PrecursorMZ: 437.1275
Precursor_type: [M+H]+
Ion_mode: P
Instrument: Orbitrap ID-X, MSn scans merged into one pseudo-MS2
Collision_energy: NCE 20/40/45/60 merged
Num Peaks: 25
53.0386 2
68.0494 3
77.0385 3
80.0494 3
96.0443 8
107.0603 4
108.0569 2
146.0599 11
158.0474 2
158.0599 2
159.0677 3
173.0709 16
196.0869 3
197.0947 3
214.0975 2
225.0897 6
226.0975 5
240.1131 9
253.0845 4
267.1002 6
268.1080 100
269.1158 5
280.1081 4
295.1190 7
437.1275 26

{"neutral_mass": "436.1205", "precursor_ion": "C22H21N4O4S+", "fragments": "295.1190 C16H15N4O2+, 280.1081 C16H14N3O2+, 268.1080 C15H14N3O2+, 240.1131 C14H14N3O+, 226.0975 C13H12N3O+", "diagnostic_ions": "77.0385 = phenyl", "formula": "C22H20N4O4S", "rdbe": "15", "groups": "methoxy, sulfonamide, benzene ring, pyrazole, pyrimidine", "smiles": "COc1ccc(-c2cc3nc4c(c(=O)n3[nH]2)CN(S(=O)(=O)c2ccccc2)CC4)cc1"}
